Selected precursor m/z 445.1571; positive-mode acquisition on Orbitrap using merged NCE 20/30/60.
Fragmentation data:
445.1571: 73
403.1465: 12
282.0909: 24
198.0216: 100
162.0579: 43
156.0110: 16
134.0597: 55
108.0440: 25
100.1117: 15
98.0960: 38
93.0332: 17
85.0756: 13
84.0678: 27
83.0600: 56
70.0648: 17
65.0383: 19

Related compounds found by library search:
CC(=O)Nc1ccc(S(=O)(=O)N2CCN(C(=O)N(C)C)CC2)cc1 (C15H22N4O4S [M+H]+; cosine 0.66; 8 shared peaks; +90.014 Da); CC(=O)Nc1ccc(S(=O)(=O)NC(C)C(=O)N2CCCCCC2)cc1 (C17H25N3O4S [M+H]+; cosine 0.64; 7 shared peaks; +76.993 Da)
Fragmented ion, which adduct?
[M+H]+
Neutral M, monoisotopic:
444.1501
Possible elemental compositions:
C18H28N4O5S2 (-0.6 ppm), C20H29ClN2O5S (+2.8 ppm), C19H29F4O3PS (-2.9 ppm), C19H24N8OS2 (-3.7 ppm), C26H22ClFN4 (-4.2 ppm); 127 CHNOPSFCl formulas within 5 ppm
What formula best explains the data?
C18H28N4O5S2
Major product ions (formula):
198.0216 C8H8NO3S+, 162.0579 C6H12NO2S+, 134.0597 C8H8NO+, 98.0960 C6H12N+, 83.0600 C4H7N2+
Annotation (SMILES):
CC(=O)Nc1ccc(S(=O)(=O)N2CCN(S(=O)(=O)N3CCCCCC3)CC2)cc1
